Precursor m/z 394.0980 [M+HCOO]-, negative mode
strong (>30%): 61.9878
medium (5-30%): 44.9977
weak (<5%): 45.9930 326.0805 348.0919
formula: C18H15N5OS
groups: amide, benzene ring, thiophene
smiles: c1cc(-c2ccc3nnc(CNC(=O)c4ccccc4C)n3n2)cs1
instrument: Orbitrap ID-X
collision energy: merged NCE 15/20/60
